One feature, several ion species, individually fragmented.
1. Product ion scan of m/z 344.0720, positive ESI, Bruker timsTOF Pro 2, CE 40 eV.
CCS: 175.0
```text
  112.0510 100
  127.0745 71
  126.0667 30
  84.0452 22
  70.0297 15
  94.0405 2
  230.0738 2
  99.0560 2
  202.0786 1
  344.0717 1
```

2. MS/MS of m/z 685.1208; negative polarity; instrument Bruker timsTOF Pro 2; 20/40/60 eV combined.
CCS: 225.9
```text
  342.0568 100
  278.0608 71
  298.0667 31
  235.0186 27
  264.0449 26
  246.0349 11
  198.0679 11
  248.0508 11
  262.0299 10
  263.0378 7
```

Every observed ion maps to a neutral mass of 343.0647 from 344.0720 as [M+H]+; 343.0640 from 685.1208 as [2M-H]-.
FORMULA: C13H14FN3O5S
FRAGMENTS: from the [M+H]+ precursor, 126.0667 C5H8N3O+, 112.0510 C4H6N3O+
SMILES: c1(C(=O)O)cc(C)cc(S(=O)(=O)Nc2cc(OC)n(C)n2)c1F
NAME: 2-fluoro-3-[(5-methoxy-1-methyl-1H-pyrazol-3-yl)sulfamoyl]-5-methylbenzoic acid
